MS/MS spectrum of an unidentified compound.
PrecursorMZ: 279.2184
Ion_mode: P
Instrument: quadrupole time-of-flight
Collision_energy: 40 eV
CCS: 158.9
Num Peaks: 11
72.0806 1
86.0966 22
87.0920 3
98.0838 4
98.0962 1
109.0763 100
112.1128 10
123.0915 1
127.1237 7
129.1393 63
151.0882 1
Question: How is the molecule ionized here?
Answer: [M+H]+
Question: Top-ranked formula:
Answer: C15H26N4O
Question: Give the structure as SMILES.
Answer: CCC1CN(C)CCN1C(=O)CCc1cnn(C)c1C
Question: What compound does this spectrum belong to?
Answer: 3-(1,5-dimethyl-1H-pyrazol-4-yl)-1-(2-ethyl-4-methylpiperazin-1-yl)propan-1-one
